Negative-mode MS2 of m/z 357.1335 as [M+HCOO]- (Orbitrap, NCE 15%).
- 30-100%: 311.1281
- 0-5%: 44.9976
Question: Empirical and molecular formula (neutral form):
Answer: C14H21ClN4O2
Question: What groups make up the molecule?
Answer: carbamate; piperidine; pyrimidine; aryl chloride
Question: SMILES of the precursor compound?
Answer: C1CC(Nc2cc(Cl)ncn2)CCN1C(=O)OC(C)(C)C
